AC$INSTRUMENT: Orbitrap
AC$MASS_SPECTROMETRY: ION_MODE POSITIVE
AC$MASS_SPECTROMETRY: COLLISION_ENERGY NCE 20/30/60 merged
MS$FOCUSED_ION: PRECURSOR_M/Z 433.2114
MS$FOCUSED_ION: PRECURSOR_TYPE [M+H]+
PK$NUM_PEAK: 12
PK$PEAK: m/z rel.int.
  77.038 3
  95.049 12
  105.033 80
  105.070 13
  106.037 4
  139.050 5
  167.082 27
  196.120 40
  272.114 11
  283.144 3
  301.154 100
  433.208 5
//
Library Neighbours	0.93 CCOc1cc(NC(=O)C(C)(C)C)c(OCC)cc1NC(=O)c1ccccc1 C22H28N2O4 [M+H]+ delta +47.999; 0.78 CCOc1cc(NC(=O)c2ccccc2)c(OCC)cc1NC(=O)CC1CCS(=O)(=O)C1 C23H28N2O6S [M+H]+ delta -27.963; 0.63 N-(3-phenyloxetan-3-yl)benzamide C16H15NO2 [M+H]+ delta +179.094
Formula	C26H28N2O4
Fragments	301.154 C17H21N2O3+, 272.114 C15H16N2O3+, 196.120 C10H16N2O2+, 105.070 C8H9+, 105.033 C7H5O+
Diagnostic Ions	105.033 = benzoyl, 77.038 = phenyl
Smiles	CCOc1cc(NC(=O)c2ccccc2)c(OCC)cc1NC(=O)CCc1ccccc1
